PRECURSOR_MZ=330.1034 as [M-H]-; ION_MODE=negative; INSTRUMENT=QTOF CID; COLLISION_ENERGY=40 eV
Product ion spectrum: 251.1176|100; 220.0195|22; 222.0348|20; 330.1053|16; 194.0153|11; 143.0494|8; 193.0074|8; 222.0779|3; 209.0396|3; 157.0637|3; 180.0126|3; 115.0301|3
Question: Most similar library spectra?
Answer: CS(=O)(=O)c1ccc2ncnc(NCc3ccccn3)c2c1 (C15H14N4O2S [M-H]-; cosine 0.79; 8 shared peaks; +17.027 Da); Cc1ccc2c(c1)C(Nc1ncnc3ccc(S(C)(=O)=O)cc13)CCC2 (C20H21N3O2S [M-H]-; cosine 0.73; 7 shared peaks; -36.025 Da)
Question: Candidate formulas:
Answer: C15H17N5O2S (+1.1 ppm), C10H21NO11 (-2.4 ppm), C11H23ClFN3O3S (-7.8 ppm), C15H14FN5O3 (+7.9 ppm); 58 CHNOPSFCl formulas within 10 ppm
Question: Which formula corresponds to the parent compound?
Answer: C15H17N5O2S
Question: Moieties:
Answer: sulfone, benzene ring, pyrazole, pyrimidine
Question: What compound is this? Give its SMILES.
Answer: c1c(S(C)(=O)=O)ccc2ncnc(NCc3ccnn3CC)c12
